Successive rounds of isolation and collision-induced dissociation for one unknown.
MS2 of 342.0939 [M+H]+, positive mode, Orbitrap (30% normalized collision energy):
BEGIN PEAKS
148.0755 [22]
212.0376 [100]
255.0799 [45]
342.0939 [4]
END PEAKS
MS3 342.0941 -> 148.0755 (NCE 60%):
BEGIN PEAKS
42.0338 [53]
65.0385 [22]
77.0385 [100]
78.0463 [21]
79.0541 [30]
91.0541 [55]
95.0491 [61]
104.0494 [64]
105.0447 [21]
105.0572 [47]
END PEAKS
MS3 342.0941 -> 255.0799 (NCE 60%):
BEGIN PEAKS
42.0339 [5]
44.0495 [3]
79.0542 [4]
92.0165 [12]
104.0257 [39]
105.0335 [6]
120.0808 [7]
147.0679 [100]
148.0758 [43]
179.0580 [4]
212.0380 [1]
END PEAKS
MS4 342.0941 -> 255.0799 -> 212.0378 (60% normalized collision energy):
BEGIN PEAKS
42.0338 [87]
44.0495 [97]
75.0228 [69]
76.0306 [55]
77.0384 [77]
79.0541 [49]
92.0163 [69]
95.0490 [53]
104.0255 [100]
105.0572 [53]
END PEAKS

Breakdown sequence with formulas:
C14H20N3O3S2+ -(C5H10N2O2S2)-> C9H10NO+
C14H20N3O3S2+ -(C3H5NS)-> C11H15N2O3S+ -(C2H5N)-> C9H10NO3S+
FORMULA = C14H19N3O3S2
SMILES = CCSC1=NCCN1C(=O)c1ccc(S(=O)(=O)N(C)C)cc1
